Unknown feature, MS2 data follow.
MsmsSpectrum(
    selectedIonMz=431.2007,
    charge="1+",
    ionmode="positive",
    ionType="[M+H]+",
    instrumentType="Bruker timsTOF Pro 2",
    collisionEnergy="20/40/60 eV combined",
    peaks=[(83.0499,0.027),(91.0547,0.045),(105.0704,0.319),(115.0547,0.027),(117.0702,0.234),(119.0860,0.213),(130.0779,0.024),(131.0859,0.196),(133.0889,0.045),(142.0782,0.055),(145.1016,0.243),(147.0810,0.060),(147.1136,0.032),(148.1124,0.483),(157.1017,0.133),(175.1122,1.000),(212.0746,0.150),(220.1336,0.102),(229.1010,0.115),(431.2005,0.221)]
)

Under [M+H]+, neutral M equals 431.2007 - 1.0073 = 430.1934 Da.
Accurate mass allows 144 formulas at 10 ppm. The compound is C23H30N2O4S (+1.8 ppm, 10 rings plus double bonds).
Fragment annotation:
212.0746 C10H14NO2S+, loss of C13H17NO2
175.1122 C12H15O+, loss of C11H16N2O3S
157.1017 C12H13+, loss of C11H18N2O4S
148.1124 C10H14N+, loss of C13H17NO4S
145.1016 C11H13+, loss of C12H18N2O4S
131.0859 C10H11+, loss of C13H20N2O4S
119.0860 C9H11+, loss of C14H20N2O4S
117.0702 C9H9+, loss of C14H22N2O4S
105.0704 C8H9+, loss of C15H22N2O4S
Rough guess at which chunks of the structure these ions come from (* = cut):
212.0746 *C(C)c1ccc(S(=O)(=O)N(C)C)cc1
175.1122 *C1(c2ccc(C)cc2)CCOCC1
105.0704 *c1ccc(C(*)C)cc1
Conclusion: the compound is Cc1ccc(C2(C(=O)NC(C)c3ccc(S(=O)(=O)N(C)C)cc3)CCOCC2)cc1, formula C23H30N2O4S.
